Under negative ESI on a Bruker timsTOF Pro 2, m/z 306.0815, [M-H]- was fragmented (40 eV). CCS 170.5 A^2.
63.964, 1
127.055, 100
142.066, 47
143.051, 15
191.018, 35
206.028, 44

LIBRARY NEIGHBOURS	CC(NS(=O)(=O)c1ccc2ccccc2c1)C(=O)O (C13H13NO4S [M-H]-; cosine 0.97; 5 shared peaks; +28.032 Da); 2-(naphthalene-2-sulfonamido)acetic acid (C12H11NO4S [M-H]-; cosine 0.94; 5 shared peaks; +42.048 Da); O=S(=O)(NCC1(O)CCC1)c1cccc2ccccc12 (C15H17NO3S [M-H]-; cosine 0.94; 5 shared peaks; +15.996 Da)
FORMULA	C15H17NO4S
NAME	(2S)-3-methyl-2-(naphthalene-2-sulfonamido)butanoic acid
SMILES	CC(C)C(NS(=O)(=O)c1ccc2ccccc2c1)C(=O)O
